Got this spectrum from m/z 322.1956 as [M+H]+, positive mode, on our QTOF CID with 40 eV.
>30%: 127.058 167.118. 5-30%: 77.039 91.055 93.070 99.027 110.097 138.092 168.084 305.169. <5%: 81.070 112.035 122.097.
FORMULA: C17H27N3OS
SMILES: Cc1nc(CN2CC3CCCC3(C(N)=O)C2)sc1C(C)(C)C
